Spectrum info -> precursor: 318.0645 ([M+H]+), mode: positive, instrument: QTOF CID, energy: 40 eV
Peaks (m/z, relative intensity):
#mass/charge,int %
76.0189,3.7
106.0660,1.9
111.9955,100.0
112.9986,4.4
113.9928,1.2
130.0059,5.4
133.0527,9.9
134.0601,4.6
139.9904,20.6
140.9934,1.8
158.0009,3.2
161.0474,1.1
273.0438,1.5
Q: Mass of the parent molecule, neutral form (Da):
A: 317.0567
Q: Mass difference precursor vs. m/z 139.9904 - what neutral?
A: C9H10N2O2
Q: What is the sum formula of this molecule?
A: C15H12ClN3O3
Q: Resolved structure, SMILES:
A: NC(=O)C1CN(C(=O)c2cc(Cl)ccn2)c2ccccc2O1
